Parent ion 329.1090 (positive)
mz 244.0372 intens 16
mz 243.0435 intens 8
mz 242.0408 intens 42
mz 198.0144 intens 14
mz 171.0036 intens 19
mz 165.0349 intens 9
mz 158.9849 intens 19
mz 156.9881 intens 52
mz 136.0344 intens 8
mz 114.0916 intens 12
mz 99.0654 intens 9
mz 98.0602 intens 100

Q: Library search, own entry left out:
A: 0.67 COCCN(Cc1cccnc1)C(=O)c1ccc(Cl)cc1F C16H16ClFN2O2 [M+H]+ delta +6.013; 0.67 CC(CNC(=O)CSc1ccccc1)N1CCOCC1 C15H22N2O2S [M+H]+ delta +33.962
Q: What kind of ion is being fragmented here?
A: [M+H]+
Q: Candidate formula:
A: C15H21ClN2O2S
Q: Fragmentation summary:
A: 242.0408 C11H13ClNOS+; 156.9881 C7H6ClS+; 98.0602 C5H8NO+
Q: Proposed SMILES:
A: O=C(CCSc1ccccc1Cl)NCCN1CCOCC1
Q: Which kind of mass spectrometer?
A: Bruker timsTOF Pro 2
Q: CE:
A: 40 eV
Q: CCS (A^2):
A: 170.2
